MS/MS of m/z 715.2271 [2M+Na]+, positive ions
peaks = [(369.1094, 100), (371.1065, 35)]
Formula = C17H19ClN4O2
Instrument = Bruker timsTOF Pro 2
Collision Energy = 40 eV
Ccs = 251.2
